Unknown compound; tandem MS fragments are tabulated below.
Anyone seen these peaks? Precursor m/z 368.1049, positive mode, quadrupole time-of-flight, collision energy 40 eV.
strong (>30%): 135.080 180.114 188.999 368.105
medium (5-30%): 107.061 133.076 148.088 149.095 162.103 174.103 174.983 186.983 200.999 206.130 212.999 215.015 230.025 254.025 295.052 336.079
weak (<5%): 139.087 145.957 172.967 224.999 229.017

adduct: [M+H]+
neutral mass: 367.0967
formula: C16H19Cl2N5O
smiles: C1CN(c2cc(C)nc(COC)n2)CCN1c1ncc(Cl)cc1Cl
